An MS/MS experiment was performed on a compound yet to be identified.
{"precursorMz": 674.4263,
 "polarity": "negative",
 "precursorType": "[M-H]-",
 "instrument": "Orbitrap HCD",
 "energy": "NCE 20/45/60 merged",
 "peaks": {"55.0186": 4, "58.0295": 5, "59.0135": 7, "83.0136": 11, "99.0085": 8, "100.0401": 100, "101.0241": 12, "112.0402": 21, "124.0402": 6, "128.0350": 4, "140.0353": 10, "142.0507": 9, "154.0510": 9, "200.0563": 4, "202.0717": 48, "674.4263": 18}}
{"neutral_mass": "675.4346", "precursor_ion": "C38H60NO9-", "fragments": "202.0717 C8H12NO5-, 154.0510 C7H8NO3-, 142.0507 C6H8NO3-, 140.0353 C6H6NO3-, 112.0402 C5H6NO2-, 101.0241 C4H5O3-, 100.0401 C4H6NO2-, 83.0136 C4H3O2-", "diagnostic_ions": "59.0135 = acetate or sugar cross-ring ion", "formula": "C38H61NO9", "rdbe": "9", "class": "Prenol lipids / Terpene glycosides", "np_class": "Terpenoids > Triterpenoids", "groups": "carboxylic acid, amide, alcohol, glycoside", "smiles": "CC(=O)NC1C(OC2CCC3(C)C(CCC4(C)C3CC=C3C5CC(C)(C)CCC5(C(=O)O)C(O)CC34C)C2(C)C)OC(CO)C(O)C1O", "main_family": "Fabaceae"}
